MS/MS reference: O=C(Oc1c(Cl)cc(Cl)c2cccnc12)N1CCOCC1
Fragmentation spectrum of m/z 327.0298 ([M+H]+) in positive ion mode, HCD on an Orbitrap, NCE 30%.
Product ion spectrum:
70.028:24[C3H4NO+] 114.054:100[C5H8NO2+] 239.961:12[C10H4Cl2NO2+]
